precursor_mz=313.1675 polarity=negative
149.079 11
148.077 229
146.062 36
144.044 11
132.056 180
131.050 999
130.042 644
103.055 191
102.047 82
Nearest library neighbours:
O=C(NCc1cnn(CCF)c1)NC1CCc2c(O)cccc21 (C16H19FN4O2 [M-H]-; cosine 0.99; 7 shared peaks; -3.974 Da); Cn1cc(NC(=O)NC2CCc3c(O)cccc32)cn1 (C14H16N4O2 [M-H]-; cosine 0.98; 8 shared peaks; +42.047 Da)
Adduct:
[M-H]-
Monoisotopic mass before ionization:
314.1743
Elemental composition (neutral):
C17H22N4O2
Give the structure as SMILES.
CC(C)Cn1cc(NC(=O)NC2CCc3c(O)cccc32)cn1
Instrument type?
Bruker timsTOF Pro 2
Collision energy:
60 eV
Collision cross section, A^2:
172.7
